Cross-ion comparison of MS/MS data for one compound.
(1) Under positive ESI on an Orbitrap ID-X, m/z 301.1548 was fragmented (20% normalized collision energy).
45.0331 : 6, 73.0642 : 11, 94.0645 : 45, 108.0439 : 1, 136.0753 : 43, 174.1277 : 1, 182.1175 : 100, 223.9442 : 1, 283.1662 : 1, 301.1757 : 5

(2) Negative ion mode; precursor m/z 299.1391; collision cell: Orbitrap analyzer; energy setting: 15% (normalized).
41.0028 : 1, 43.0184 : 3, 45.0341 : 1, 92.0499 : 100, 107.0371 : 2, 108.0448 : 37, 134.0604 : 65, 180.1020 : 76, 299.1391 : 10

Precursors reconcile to 300.1475 from 301.1548 as [M+H]+, 300.1464 from 299.1391 as [M-H]-.
Question: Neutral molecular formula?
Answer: C17H20N2O3
Question: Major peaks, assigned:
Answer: from the [M+H]+ precursor, 182.1175 C10H16NO2+; 136.0753 C8H10NO+; 94.0645 C6H8N+; 73.0642 C4H9O+; 45.0331 C2H5O+
Question: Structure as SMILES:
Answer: c1cccc(OCCOCC)c1NC(=O)Nc1ccccc1
